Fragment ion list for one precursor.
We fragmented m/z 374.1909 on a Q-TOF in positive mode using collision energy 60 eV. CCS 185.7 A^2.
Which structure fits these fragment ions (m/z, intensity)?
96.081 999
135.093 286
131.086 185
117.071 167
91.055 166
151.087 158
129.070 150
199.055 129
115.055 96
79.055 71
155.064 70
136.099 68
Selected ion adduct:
[M+H]+
State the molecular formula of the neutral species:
C20H27N3O2S
Translate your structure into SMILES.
C1CCC(C)n2cc(S(=O)(=O)N3CCC(c4ccc(CC)cc4)C3)nc21
